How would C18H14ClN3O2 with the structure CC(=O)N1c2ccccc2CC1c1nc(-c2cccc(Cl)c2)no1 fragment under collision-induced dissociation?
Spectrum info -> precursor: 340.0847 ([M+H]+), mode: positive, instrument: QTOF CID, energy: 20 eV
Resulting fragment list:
Medium (5 to 30%): 160.0764 [C10H10NO+] / 298.0754 [C16H13ClN3O+] / 340.0856 [C18H15ClN3O2+]
Large (over 30%): 118.0658 [C8H8N+]
Collision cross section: 178.9
